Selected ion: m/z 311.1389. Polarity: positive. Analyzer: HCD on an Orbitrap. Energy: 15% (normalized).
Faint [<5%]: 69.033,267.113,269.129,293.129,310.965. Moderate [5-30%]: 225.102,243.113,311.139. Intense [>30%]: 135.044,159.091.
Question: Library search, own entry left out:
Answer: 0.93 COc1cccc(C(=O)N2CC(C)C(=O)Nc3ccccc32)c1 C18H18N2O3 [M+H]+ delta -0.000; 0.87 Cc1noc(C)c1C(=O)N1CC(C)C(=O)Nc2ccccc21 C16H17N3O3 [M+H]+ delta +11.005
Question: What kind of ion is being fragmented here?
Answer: [M+H]+
Question: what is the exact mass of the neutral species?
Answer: 310.1317
Question: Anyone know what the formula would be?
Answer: C18H18N2O3
Question: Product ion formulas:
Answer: 293.129 C18H17N2O2+; 267.113 C16H15N2O2+; 243.113 C14H15N2O2+; 225.102 C14H13N2O+; 159.091 C10H11N2+; 135.044 C8H7O2+
Question: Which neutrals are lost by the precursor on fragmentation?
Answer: H2O (water) to 293.129
Question: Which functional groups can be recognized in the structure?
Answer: amide; lactam; methoxy; benzene ring
Question: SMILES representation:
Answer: COc1cccc(C(=O)N2c3ccccc3NC(=O)CC2C)c1
Question: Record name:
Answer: 5-(3-methoxybenzoyl)-4-methyl-1,3,4,5-tetrahydro-2H-1,5-benzodiazepin-2-one
